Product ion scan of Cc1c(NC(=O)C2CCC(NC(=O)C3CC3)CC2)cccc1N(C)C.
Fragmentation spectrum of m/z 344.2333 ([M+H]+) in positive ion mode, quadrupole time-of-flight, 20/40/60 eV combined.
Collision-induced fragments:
126.092:15[C7H12NO+] 136.100:38[C8H12N2+] 149.108:14[C9H13N2+] 151.124:84[C9H15N2+] 166.123:53[C10H16NO+] 177.103:17[C10H13N2O+] 259.181:60[C16H23N2O+] 344.234:100[C20H30N3O2+]
